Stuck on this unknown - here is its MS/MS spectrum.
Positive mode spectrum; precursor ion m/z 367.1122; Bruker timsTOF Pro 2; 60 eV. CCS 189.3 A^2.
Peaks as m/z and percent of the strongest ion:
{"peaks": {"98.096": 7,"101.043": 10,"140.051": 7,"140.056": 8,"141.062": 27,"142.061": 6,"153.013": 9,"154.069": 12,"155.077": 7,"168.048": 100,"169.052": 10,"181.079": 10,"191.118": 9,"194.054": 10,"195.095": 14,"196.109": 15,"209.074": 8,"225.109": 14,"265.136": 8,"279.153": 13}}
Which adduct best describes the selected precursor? [M+Na]+. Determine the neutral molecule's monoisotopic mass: 344.1228. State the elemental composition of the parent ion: C15H24N2NaO3S2+. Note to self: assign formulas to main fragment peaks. 279.153 C15H23N2OS+, 265.136 C14H21N2OS+, 195.095 C10H15N2S+, 181.079 C9H13N2S+, 168.048 C8H10NOS+. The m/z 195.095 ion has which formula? C10H15N2S+. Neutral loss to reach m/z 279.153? HNaO2S. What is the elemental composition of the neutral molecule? C15H24N2O3S2. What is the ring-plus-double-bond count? 5. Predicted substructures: amide, thiazole. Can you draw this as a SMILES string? CCCN(C(=O)c1csc(C(C)(C)C)n1)C1CCS(=O)(=O)C1.
